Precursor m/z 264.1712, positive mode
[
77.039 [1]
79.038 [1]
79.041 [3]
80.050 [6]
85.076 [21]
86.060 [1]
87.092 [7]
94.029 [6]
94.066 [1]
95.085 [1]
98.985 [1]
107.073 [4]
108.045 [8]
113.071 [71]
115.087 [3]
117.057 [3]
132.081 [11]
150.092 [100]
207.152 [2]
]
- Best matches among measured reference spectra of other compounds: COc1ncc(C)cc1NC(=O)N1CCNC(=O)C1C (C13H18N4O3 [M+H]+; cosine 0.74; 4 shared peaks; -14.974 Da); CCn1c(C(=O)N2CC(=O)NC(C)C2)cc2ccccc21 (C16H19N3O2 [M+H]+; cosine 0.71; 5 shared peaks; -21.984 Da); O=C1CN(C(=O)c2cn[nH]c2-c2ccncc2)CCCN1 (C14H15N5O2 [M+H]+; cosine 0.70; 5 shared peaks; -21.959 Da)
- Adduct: [M+H]+
- Write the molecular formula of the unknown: C14H21N3O2
- Which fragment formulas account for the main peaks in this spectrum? 150.092 C9H12NO+; 132.081 C9H10N+; 113.071 C5H9N2O+; 108.045 C6H6NO+; 85.076 C4H9N2+
- Resolved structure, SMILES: CC(C)Cc1c[nH]c(C(=O)N2CCN(C)C(=O)C2)c1
- MS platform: Bruker timsTOF Pro 2
- Energy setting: 40 eV
- Collision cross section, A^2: 165.8
